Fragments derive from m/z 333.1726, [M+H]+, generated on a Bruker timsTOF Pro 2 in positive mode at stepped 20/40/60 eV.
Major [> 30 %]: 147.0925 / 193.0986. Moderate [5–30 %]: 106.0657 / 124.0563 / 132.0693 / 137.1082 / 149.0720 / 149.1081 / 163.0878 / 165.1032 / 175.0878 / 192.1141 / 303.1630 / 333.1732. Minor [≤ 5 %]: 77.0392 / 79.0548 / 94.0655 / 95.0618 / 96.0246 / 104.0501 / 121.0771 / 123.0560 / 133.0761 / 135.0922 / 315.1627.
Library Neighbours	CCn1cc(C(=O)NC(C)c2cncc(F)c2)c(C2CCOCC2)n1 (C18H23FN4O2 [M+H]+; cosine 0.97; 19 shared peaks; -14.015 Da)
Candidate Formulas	C16H28O5S (-1.3 ppm), C17H21FN4O2 (+1.4 ppm), C12H22ClFN8 (+4.0 ppm), C12H24N6O3S (+6.8 ppm); 40 CHNOPSFCl formulas within 10 ppm
Formula	C17H21FN4O2
Fragments	303.1630 C16H20FN4O+, 193.0986 C10H13N2O2+, 124.0563 C7H7FN+, 106.0657 C7H8N+, 96.0246 C5H3FN+
Smiles	CC(NC(=O)c1cn(C)nc1C1CCOCC1)c1cncc(F)c1
